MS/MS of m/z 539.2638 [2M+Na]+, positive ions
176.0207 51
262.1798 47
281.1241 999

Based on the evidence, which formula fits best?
C15H18N2O2
Instrument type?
Bruker timsTOF Pro 2
Which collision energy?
40 eV
CCS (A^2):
288.1
